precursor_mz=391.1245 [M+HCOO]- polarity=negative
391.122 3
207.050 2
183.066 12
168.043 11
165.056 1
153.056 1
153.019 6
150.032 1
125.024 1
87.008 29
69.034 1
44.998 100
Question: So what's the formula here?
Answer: C15H22O9
Question: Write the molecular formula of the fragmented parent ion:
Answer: C16H23O11-
Question: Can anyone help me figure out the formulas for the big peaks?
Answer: 183.066 C9H11O4-; 168.043 C8H8O4-; 87.008 C3H3O3-; 44.998 CHO2-
Question: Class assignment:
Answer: Organooxygen compounds / Carbohydrates and carbohydrate conjugates
Question: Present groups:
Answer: phenol, alcohol, methoxy, glycoside, benzene ring
Question: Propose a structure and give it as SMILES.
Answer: COc1cc(COC2OC(CO)C(O)C(O)C2O)cc(OC)c1O
Question: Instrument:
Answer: Orbitrap ID-X, MSn scans merged into one pseudo-MS2
Question: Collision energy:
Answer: NCE 15/20/40/60 merged
